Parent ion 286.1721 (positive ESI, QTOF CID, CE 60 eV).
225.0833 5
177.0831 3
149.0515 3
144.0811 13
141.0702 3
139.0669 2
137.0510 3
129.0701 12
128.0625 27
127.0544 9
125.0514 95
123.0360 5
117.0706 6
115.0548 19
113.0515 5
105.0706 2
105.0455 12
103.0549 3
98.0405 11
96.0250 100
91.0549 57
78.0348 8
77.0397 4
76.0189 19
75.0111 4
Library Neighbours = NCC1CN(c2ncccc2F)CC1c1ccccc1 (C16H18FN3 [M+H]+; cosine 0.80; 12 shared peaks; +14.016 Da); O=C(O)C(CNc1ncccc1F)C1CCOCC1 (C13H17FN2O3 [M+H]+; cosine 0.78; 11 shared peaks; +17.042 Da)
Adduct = [M+H]+
Neutral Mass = 285.1641
Candidate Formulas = C17H20FN3 (+2.4 ppm), C9H19N9O2 (-4.7 ppm), C11H22F3N3O2 (-5.6 ppm), C13H26ClF2NO (-8.0 ppm), C12H23N5OS (+8.7 ppm); 12 CHNOPSFCl formulas within 10 ppm
Formula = C17H20FN3
Fragments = 125.0514 C6H6FN2+; 115.0548 C9H7+; 96.0250 C5H3FN+; 91.0549 C7H7+; 76.0189 C5H2N+
Smiles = NCC1(c2ccccc2)CCN(c2ncccc2F)CC1
